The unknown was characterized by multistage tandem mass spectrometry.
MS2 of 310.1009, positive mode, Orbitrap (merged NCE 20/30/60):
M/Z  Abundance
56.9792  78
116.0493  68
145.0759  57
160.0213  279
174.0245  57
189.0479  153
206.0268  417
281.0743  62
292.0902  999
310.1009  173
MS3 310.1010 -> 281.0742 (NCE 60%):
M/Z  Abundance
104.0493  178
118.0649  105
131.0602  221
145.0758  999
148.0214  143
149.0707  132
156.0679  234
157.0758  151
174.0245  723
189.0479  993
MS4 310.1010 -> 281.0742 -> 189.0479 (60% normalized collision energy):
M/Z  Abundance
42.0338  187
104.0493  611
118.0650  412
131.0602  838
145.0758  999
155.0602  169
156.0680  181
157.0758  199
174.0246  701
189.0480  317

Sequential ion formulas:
C17H16N3OS+ -(CH3N)-> C16H13N2OS+ -(C6H4O)-> C10H9N2S+
{"adduct": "[M+H-H2O]+", "formula": "C17H17N3O2S", "smiles": "Cn1cccc1C(O)CNC(=O)c1csc(-c2ccccc2)n1"}
